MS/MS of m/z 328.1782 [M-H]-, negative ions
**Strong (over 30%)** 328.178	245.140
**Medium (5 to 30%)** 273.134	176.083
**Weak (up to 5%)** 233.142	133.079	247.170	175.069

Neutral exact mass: 329.1852
Top-ranked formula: C17H23N5O2
Formula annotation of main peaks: 273.134 C14H17N4O2-; 245.140 C13H17N4O-; 176.083 C9H10N3O-
Number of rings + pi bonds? 9
Structure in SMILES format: C#CCNC(=O)CN1CCCN(C(=O)c2n[nH]c3c2CCC3)CC1
Name: 2-(4-{1H,4H,5H,6H-cyclopenta[c]pyrazole-3-carbonyl}-1,4-diazepan-1-yl)-N-(prop-2-yn-1-yl)acetamide
Instrument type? Bruker timsTOF Pro 2
CE: 20 eV
CCS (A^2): 181.8
